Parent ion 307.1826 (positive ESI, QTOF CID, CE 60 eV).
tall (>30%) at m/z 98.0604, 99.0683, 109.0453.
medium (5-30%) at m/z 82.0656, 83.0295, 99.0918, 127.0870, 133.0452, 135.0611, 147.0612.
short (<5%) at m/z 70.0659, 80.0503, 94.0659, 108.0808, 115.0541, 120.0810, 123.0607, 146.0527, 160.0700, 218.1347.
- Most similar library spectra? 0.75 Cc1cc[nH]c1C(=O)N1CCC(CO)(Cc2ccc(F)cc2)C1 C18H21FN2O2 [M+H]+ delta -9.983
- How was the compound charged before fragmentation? [M+H]+
- Predicted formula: C17H23FN2O2
- Which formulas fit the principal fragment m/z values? 127.0870 C6H11N2O+, 109.0453 C7H6F+, 99.0918 C5H11N2+, 99.0683 C5H9NO+, 98.0604 C5H8NO+
- Canonical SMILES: CN1CCC(N2CCC(O)(Cc3cccc(F)c3)CC2)C1=O
